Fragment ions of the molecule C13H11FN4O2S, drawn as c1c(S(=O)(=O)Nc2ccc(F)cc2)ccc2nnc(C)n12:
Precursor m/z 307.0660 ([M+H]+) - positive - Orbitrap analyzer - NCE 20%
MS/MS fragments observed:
strong (>30%): 307.0661
medium (5-30%): 111.0477 133.0634
weak (<5%): 165.0533 243.1041
